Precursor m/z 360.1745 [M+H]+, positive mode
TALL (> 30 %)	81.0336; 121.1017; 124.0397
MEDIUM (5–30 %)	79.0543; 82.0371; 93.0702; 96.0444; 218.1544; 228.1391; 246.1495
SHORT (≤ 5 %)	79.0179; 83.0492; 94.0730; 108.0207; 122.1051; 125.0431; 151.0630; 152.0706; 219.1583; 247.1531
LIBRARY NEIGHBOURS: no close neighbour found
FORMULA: C19H25N3O2S
FRAGMENTS: 246.1495 C15H20NO2+; 218.1544 C14H20NO+; 124.0397 C6H6NO2+; 121.1017 C9H13+; 96.0444 C5H6NO+; 93.0702 C7H9+; 81.0336 C5H5O+; 79.0543 C6H7+
SMILES: CC(NC(=O)c1ccc(CSc2nccn2C)o1)C1CC2CCC1C2
INSTRUMENT: Bruker timsTOF Pro 2
COLLISION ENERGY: 40 eV
CCS: 191.6
